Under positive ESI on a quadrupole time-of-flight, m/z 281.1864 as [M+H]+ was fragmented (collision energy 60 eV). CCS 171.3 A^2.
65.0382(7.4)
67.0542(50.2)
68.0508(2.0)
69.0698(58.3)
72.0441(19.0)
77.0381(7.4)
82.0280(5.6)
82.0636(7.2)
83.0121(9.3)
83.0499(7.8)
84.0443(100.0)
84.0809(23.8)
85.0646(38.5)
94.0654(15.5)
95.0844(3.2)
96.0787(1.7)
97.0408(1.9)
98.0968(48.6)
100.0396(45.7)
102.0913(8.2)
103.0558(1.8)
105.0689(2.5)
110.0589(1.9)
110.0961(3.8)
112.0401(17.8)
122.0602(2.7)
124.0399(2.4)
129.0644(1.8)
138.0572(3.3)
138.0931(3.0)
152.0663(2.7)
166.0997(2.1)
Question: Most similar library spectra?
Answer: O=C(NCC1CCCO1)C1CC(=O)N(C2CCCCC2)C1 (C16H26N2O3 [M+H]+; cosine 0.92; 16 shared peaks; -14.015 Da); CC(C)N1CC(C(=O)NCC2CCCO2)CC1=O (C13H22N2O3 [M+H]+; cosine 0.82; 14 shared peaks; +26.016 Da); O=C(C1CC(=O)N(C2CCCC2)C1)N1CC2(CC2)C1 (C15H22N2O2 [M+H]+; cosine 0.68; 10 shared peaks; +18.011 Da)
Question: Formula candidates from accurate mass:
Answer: C15H24N2O3 (+1.5 ppm), C13H26F2N2S (+2.3 ppm), C8H21FN8O2 (+7.0 ppm), C15H24F4 (-8.2 ppm); 12 CHNOPSFCl formulas within 10 ppm
Question: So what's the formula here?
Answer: C15H24N2O3
Question: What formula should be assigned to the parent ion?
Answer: C15H25N2O3+
Question: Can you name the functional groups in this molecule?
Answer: amide, lactam
Question: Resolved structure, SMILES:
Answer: O=C(NCC1CCCO1)C1CC(=O)N(C2CCCC2)C1
